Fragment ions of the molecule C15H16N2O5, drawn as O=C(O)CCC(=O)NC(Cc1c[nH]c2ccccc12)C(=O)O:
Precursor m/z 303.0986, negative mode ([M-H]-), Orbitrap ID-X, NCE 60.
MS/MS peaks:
mass RelativeIntensity Annotation
41.998 19 CNO-
55.018 3 C3H3O-
70.029 3 C3H4NO-
72.008 7 C2H2NO2-
72.045 27 C3H6NO-
74.024 41 C2H4NO2-
82.029 2 C4H4NO-
84.008 9 C3H2NO2-
98.024 100 C4H4NO2-
99.008 4 C4H3O3-
111.032 3 C5H5NO2-
112.039 12 C5H6NO2-
116.050 100 C8H6N-
130.065 4 C9H8N-
142.065 38 C10H8N-
159.092 2 C10H11N2-
195.091 27 C13H11N2-
197.107 4 C13H13N2-
222.078 2
223.086 12 C14H11N2O-
